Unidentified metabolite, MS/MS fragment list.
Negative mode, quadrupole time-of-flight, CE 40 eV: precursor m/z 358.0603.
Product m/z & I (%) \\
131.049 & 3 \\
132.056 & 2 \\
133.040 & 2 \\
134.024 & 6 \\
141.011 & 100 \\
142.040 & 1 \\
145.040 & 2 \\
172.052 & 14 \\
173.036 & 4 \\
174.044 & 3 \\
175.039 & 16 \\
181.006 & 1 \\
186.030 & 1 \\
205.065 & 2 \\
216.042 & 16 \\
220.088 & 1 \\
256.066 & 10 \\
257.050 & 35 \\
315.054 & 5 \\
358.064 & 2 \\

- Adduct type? [M-H]-
- Monoisotopic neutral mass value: 359.0673
- What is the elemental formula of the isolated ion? C17H13ClN3O4-
- Peak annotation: 216.042 C10H6N3O3-, 172.052 C9H6N3O-, 141.011 C7H6ClO-
- m/z 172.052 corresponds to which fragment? C9H6N3O-
- Neutral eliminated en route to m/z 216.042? C7H7ClO
- Empirical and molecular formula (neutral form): C17H14ClN3O4
- How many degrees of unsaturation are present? 12
- Does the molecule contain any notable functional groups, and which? amide, benzene ring, aryl chloride
- Give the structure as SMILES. Cc1c(Cl)cccc1OCC(=O)Nc1cccc(-c2noc(=O)[nH]2)c1
